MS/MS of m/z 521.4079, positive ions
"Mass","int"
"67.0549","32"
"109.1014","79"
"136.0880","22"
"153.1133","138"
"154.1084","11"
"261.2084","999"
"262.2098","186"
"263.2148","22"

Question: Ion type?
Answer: [2M+H]+
Question: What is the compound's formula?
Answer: C15H24N4
Question: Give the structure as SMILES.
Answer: Cc1nnc2n1CC(NC(C)C1CC1C1CC1)CC2
Question: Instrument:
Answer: Bruker timsTOF Pro 2
Question: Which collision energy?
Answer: 40 eV
Question: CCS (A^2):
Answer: 249.9
